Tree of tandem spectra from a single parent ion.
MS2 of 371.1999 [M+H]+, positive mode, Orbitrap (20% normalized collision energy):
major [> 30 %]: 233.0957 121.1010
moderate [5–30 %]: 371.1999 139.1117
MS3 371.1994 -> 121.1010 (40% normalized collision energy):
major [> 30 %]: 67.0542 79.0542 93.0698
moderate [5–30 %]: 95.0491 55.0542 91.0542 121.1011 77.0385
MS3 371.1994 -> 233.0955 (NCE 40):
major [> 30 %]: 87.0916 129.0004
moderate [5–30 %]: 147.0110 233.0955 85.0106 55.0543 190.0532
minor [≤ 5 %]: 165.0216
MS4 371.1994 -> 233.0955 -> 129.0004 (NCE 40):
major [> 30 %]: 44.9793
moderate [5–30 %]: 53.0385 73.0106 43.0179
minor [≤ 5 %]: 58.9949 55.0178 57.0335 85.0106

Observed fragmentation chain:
C18H31N2O4S+ -(C9H18N2O4S)-> C9H13+
C18H31N2O4S+ -(C9H14O)-> C9H17N2O3S+ -(C4H12N2O)-> C5H5O2S+
Q: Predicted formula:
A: C18H30N2O4S
Q: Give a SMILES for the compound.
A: O=C(CCC1CCCCC1)N1CCN(C(=O)C2CCS(=O)(=O)C2)CC1
